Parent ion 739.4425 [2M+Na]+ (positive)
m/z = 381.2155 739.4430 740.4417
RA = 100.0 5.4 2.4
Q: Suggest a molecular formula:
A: C21H30N2O3
Q: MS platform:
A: Bruker timsTOF Pro 2
Q: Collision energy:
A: 20 eV
Q: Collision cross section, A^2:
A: 267.1
